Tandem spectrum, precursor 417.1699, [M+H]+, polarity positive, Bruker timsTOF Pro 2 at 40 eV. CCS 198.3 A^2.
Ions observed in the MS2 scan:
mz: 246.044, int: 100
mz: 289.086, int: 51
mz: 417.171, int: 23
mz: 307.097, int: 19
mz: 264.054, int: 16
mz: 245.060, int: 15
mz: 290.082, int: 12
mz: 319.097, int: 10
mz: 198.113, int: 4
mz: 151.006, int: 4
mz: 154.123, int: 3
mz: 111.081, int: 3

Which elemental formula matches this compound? C21H25ClN4O3. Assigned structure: O=C(c1nc(C2CC2)n(-c2ccccc2Cl)n1)N1CCOCC2(CCOCC2)C1.
